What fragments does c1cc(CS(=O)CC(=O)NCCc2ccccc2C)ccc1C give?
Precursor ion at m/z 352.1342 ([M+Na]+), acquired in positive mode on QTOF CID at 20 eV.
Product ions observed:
199.0975  8, 247.0641  100, 249.0623  7,
352.1348  52
CCS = 179.3
